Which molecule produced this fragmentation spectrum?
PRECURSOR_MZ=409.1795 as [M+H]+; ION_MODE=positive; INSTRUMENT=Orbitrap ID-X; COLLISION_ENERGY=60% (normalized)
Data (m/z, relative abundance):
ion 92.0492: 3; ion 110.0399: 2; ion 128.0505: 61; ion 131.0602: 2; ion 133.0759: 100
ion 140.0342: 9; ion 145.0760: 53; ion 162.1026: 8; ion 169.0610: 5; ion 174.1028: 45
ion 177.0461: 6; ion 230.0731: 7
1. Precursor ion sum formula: C21H22FN6O2+
2. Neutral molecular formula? C21H21FN6O2
3. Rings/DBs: 14
4. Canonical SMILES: O=C(NCc1ncccc1F)c1coc(CCNCCc2nc3ccccc3[nH]2)n1
